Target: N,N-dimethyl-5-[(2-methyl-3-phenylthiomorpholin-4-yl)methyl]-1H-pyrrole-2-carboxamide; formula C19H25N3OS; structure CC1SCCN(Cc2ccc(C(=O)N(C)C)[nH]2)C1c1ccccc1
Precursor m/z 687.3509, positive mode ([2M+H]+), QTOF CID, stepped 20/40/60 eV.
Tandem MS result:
Big peaks (above 30% of base peak): [151.0867,194.1014,194.0967]
Mid-size peaks (5-30%): [177.0711,136.0898]
